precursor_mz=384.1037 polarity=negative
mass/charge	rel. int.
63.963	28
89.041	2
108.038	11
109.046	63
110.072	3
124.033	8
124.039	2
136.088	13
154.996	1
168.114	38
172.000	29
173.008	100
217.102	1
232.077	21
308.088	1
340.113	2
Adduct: [M-H]-
Formula: C16H20FN3O5S
Precursor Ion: C16H19FN3O5S-
Fragments: 173.008 C7H6FO2S-; 168.114 C8H14N3O-; 109.046 C7H6F-
Smiles: COCCn1nc(C)c(NS(=O)(=O)c2cc(F)c(C)c(C(=O)O)c2)c1C
Instrument: Bruker timsTOF Pro 2
Collision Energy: 40 eV
Ccs: 180.5
